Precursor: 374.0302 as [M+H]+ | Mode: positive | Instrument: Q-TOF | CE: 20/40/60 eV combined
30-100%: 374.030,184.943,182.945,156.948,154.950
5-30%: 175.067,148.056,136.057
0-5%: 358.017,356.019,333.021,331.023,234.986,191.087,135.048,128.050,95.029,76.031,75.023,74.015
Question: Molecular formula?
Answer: C17H13BrFN3O
Question: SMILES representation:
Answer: Cc1c(NC(=O)c2cccc(Br)c2)cnn1-c1ccccc1F
Question: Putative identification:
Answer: 3-bromo-N-[1-(2-fluorophenyl)-5-methyl-1H-pyrazol-4-yl]benzamide
